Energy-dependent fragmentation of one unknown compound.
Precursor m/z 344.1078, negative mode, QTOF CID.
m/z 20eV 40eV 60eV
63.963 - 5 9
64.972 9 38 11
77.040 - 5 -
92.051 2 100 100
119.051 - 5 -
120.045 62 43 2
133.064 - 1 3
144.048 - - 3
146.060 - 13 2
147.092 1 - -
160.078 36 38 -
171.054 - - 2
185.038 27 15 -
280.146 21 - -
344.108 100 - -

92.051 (C6H6N-) becomes the base peak at high energy, while 344.108 (C17H18N3O3S-) holds that role at low energy.
Adduct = [M-H]-
Formula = C17H19N3O3S
Smiles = Cc1ccc(CNS(=O)(=O)C2CN(C(=O)c3ccccc3)C2)cn1
Name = 1-benzoyl-N-[(6-methylpyridin-3-yl)methyl]azetidine-3-sulfonamide
